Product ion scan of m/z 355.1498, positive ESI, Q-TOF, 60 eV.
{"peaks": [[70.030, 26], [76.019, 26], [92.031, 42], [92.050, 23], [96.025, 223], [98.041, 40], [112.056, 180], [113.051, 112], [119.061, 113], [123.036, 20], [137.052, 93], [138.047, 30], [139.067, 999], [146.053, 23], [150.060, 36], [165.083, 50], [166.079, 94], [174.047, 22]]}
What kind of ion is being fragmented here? [M+H]+. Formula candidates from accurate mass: C19H27ClO2S (+1.4 ppm), C12H19ClN10O (-1.9 ppm), C15H17F3N6O (+2.6 ppm), C15H27ClO7 (-5.7 ppm); 73 CHNOPSFCl formulas within 10 ppm. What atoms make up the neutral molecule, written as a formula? C15H17F3N6O. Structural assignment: O=C(Nc1cnn(CC(F)F)c1)N1CCN(c2ncccc2F)CC1.
